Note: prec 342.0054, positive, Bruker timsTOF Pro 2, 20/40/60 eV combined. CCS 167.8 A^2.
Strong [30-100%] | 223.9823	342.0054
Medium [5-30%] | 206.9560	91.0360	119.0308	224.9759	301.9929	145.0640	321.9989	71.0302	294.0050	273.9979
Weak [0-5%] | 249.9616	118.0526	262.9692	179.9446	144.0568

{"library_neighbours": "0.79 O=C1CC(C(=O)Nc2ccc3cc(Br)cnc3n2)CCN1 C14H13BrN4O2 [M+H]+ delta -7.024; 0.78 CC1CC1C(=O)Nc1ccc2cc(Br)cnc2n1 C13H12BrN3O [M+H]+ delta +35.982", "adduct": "[M+H]+", "neutral_mass": "340.9975", "formula": "C13H10BrF2N3O", "smiles": "c12ncc(Br)cc1ccc(NC(=O)C1CC1C(F)F)n2", "name": "(1S,2S)-N-(6-bromo-1,8-naphthyridin-2-yl)-2-(difluoromethyl)cyclopropane-1-carboxamide"}
